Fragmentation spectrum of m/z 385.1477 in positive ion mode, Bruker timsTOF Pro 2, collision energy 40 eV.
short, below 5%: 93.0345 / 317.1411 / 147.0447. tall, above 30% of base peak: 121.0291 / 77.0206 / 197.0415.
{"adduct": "[M+H]+", "formula": "C20H18F2N4O2", "precursor_ion": "C20H19F2N4O2+", "fragments": "197.0415 C10H7F2O2+, 121.0291 C7H5O2+, 77.0206 C3H3F2+", "groups": "amide, benzene ring", "smiles": "CCc1n[nH]c(-c2ccccc2NC(=O)c2ccc(OC3CC3(F)F)cc2)n1"}
